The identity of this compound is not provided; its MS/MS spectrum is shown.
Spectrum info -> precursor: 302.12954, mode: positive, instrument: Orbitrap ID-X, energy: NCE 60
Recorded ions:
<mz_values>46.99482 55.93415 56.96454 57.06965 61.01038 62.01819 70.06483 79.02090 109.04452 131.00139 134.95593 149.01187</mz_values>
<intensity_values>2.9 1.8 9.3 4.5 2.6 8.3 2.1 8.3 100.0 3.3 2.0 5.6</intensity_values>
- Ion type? [M+H]+
- What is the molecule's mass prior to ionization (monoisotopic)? 301.1227
- formula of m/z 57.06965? C4H9+
- What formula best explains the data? C16H16FN3O2
- Rings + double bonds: 10
- Which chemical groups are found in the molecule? amide, benzene ring, pyrrolidine, aryl fluoride
- Candidate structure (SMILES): O=C(c1ccc(=O)n(Cc2cccc(F)c2)n1)N1CCCC1
